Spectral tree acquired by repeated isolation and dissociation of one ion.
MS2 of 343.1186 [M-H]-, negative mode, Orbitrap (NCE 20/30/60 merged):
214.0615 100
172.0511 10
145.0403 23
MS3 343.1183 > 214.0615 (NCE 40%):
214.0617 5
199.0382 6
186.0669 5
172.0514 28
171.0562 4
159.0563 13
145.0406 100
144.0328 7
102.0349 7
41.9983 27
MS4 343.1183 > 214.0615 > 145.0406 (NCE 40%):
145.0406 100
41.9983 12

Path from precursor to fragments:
C20H15N4O2- -(C9H7N)-> C11H8N3O2- -(C3H3NO)-> C8H5N2O-
Formula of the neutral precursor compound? C20H16N4O2
Elucidated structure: O=C1NCc2nc3ccccc3c(=O)n2C1Cc1c[nH]c2ccccc12
Molecule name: Glyantrypine
